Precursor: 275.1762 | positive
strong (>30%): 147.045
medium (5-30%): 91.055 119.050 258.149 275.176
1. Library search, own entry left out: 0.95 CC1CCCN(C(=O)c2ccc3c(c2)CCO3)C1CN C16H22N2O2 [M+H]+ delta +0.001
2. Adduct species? [M+H]+
3. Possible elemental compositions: C16H22N2O2 (+2.9 ppm), C14H27O3P (-3.1 ppm), C15H27ClO2 (-3.8 ppm); 9 CHNOPSFCl formulas within 10 ppm
4. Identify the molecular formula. C16H22N2O2
5. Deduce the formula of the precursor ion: C16H23N2O2+
6. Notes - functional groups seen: amide; primary amine; benzene ring; piperidine
7. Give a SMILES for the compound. CC(N)C1CCCN(C(=O)c2ccc3c(c2)CCO3)C1
8. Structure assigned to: 1-[1-(2,3-dihydro-1-benzofuran-5-carbonyl)piperidin-3-yl]ethan-1-amine
9. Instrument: Bruker timsTOF Pro 2
10. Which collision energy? stepped 20/40/60 eV
11. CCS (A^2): 167.1
